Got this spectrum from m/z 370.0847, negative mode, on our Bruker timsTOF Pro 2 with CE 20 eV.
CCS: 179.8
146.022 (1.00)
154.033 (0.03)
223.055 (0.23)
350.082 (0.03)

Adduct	[M-H]-
Formula	C16H16F3N3O2S
Precursor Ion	C16H15F3N3O2S-
Fragments	223.055 C10H11N2O2S-, 154.033 C7H8NOS-, 146.022 C6H3F3N-
Smiles	CN(CC(=O)NCc1cccs1)CC(=O)Nc1ccc(F)c(F)c1F
